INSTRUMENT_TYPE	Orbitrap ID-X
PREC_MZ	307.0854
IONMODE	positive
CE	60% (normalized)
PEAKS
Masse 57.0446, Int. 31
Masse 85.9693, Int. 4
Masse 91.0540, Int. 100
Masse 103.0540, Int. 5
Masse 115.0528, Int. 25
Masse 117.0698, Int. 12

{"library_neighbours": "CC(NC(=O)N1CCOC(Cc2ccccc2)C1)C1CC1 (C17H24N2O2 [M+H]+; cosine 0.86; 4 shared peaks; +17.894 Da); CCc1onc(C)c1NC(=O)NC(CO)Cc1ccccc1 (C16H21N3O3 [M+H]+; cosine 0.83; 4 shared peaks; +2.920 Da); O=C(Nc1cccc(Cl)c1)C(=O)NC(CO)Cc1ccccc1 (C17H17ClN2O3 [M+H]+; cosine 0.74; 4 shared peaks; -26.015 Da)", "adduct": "[M+H]+", "neutral_mass": "306.0787", "candidate_formulas": "C11H16FN2O5P (+0.1 ppm), C10H18ClF3N2OS (+0.3 ppm), C13H14N4O3S (-1.8 ppm), C13H11F5N2O (-3.4 ppm), C21H10N2O (-3.9 ppm); 31 CHNOPSFCl formulas within 5 ppm", "formula": "C13H14N4O3S", "diagnostic_ions": "91.0540 = benzyl/tropylium", "smiles": "CNC(=O)NC(=O)CSc1nnc(Cc2ccccc2)o1"}
